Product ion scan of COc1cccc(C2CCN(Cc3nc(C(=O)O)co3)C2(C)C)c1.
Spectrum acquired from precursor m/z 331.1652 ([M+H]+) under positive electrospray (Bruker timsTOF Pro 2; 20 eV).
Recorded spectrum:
TALL, 30-100%: 218.155
MEDIUM, 5-30%: 155.046,189.128,331.165
Collision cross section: 183.2
